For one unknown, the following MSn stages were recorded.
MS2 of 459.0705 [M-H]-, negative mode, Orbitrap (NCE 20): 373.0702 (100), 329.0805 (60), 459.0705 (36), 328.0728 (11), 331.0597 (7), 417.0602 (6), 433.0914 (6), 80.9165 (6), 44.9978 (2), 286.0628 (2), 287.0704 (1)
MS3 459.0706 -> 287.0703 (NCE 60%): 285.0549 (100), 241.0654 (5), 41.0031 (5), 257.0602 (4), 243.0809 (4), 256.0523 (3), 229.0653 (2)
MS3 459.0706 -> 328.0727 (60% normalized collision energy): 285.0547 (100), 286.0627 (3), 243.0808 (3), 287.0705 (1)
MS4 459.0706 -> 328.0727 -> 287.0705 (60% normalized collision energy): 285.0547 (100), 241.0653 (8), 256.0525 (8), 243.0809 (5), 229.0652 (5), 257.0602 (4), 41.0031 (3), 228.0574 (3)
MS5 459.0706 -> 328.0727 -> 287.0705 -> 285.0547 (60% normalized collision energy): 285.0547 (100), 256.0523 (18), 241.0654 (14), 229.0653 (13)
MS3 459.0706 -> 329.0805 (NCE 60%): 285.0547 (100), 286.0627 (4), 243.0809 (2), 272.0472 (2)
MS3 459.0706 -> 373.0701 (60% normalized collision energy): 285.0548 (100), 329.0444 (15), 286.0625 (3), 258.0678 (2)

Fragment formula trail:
C25H15O9- -(C4H3O5)-> C21H12O4- -(C2HO)-> C19H11O3- -(H2)-> C19H9O3-
C25H15O9- -(C4H2O5)-> C21H13O4-
C25H15O9- -(C3H2O3)-> C22H13O6-
Anyone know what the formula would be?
C25H16O9
What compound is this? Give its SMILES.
CC(=O)Oc1ccc2c(c1)Oc1cc(OC(C)=O)ccc1C21OC(=O)c2ccc(C(=O)O)cc21
Any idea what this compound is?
6-Carboxyfluorescein diacetate
